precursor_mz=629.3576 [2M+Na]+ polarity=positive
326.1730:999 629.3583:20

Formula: C18H25NO3
Fragments: 326.1730 C18H25NNaO3+
Instrument: Bruker timsTOF Pro 2
Collision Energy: stepped 20/40/60 eV
Ccs: 255.0
